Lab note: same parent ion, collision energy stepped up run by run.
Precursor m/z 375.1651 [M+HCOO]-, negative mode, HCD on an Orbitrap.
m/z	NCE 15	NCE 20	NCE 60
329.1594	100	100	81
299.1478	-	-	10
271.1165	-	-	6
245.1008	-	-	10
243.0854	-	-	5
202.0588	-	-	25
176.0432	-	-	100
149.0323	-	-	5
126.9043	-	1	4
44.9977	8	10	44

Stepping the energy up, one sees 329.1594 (C15H20F3N4O-) lose its lead to 176.0432 (C6H5F3N3-).
- Which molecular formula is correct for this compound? C15H21F3N4O
- Structure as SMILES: Cc1nc(NC2CCN(C3CCOCC3)C2)cc(C(F)(F)F)n1
